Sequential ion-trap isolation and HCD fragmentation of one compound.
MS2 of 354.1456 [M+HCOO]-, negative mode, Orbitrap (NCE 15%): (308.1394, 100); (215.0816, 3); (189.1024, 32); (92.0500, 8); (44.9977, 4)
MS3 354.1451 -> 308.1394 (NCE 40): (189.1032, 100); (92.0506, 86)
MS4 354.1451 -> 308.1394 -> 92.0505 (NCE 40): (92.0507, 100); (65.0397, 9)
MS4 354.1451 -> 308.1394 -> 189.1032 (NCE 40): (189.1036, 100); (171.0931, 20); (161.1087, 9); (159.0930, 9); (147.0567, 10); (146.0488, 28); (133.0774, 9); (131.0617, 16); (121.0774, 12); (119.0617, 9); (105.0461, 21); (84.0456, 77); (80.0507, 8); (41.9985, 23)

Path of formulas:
C19H20N3O4- -(CH2O2)-> C18H18N3O2- -(C12H12N2O2)-> C6H6N-
C19H20N3O4- -(CH2O2)-> C18H18N3O2- -(C7H5NO)-> C11H13N2O-
Formula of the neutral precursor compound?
C18H19N3O2
Predicted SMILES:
c1cc(C)c(N2CCCC2=O)cc1NC(=O)Nc1ccccc1
